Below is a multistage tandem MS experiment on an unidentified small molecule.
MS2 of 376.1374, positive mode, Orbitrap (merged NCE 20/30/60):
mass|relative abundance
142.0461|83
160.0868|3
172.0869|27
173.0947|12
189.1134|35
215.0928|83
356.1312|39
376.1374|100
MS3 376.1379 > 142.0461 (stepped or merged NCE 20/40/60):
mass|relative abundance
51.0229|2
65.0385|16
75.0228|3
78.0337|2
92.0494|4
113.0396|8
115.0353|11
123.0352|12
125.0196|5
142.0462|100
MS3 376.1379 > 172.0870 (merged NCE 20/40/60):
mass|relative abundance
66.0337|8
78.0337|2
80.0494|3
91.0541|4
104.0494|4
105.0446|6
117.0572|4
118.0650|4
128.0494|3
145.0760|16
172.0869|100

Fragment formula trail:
C18H17F3N5O+ -(C11H11FN4O)-> C7H6F2N+
C18H17F3N5O+ -(C8H7F3N2O)-> C10H10N3+
Which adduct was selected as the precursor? [M+H]+. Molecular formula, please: C18H16F3N5O. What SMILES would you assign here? Cn1nc(-c2cccnc2)cc1CNC(=O)Nc1ccc(C(F)(F)F)cc1.
